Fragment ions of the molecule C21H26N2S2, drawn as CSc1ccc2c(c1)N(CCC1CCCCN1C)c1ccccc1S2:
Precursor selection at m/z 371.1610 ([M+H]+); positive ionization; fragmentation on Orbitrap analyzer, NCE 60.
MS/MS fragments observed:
m/e	44.0494	55.0541	58.0650	70.0650	98.0963	126.1276	226.0692
Relative intensity	2	3	23	10	100	48	4
label	C2H6N+	C4H7+	C3H8N+	C4H8N+	C6H12N+	C8H16N+	C14H12NS+
